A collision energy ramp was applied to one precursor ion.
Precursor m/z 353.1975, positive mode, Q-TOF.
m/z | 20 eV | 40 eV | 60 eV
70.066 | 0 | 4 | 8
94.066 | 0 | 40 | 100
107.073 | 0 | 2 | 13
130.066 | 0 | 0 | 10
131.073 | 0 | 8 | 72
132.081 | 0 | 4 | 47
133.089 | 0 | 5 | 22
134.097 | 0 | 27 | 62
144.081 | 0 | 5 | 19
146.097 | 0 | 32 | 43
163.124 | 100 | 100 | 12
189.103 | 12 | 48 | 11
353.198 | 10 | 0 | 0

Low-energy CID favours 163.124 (C10H15N2+), whereas high-energy CID favours 94.066 (C6H8N+).
Adduct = [M+H]+
Formula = C20H24N4O2
Smiles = Cc1cccc(C2CCCN2C(=O)NCCc2cccc(C(N)=O)c2)n1
